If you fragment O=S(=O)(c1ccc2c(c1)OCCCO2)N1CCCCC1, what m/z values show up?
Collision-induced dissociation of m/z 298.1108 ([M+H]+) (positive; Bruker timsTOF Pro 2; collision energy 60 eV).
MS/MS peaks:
|Ion m/z|height|ion|
|---|---|---|
|77.039|20|C6H5+|
|79.018|12|C5H3O+|
|84.081|23|C5H10N+|
|91.055|11|C7H7+|
|93.034|4|C6H5O+|
|93.070|3|C7H9+|
|103.054|3|C8H7+|
|107.013|100|C6H3O2+|
|121.029|3|C7H5O2+|
|137.024|2||
|149.060|3|C9H9O2+|
